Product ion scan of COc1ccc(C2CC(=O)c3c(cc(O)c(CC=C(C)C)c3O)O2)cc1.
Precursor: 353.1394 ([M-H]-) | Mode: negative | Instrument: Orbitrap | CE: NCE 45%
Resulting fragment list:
mass              RelativeIntensity
===================================
219.0658          1000
353.1373          826
164.0117          692
136.0167          516
133.0660          506
295.0598          468
151.0766          436
190.0634          432
